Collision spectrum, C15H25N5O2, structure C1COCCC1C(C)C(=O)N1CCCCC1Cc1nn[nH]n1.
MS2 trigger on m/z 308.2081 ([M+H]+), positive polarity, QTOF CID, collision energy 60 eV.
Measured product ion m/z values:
77.039/0.05 = C6H5+
79.055/0.06 = C6H7+
83.050/0.80 = C5H7O+
84.081/1.00 = C5H10N+
93.070/0.03 = C7H9+
95.086/0.07 = C7H11+
97.066/0.39 = C6H9O+
140.119/0.09
CCS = 172.2
